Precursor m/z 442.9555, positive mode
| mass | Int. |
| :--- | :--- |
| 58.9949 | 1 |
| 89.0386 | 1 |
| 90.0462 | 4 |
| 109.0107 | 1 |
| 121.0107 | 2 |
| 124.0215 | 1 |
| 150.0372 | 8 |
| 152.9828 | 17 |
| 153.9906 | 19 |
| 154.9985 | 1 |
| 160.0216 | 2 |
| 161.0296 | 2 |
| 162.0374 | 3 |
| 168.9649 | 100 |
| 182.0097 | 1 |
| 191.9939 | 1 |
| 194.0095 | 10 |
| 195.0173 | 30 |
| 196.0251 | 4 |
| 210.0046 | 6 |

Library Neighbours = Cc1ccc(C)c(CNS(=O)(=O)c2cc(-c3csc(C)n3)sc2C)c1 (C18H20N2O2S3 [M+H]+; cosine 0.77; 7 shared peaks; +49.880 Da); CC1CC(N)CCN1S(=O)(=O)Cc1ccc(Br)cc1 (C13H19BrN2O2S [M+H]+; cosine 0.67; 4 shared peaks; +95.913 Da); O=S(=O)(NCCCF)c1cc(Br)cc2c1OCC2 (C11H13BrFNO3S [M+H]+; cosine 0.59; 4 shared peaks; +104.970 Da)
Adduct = [M+H]+
Formula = C16H15BrN2O2S3
Fragments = 196.0251 C9H10NS2+, 195.0173 C9H9NS2+, 194.0095 C9H8NS2+, 168.9649 C7H6Br+, 90.0462 C7H6+
Groups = sulfonamide, benzene ring, thiophene, thiazole, aryl bromide
Smiles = c1cc(CNS(=O)(=O)c2cc(-c3csc(C)n3)sc2C)ccc1Br
Instrument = Orbitrap ID-X
Collision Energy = NCE 60%
